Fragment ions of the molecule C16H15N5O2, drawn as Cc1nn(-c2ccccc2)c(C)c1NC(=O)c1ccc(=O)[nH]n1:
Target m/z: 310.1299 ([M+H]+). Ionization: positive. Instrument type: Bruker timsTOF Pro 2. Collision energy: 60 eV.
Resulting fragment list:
strong (>30%): 118.0662 77.0398 [C6H5+]
medium (5-30%): 214.0981 [C12H12N3O+] 171.0918 [C11H11N2+] 145.0771 144.0817 130.0658 121.0404 [C6H5N2O+]
Collision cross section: 179.5
